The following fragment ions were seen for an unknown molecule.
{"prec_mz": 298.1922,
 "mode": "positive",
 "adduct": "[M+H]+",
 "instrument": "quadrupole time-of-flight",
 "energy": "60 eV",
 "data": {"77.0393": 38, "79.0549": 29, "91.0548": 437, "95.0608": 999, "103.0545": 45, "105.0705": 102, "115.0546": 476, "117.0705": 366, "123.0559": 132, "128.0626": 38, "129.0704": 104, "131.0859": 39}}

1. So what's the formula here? C18H23N3O
2. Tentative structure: CC1CC(c2ccccc2)C(C)N1C(=O)Cc1cnn(C)c1
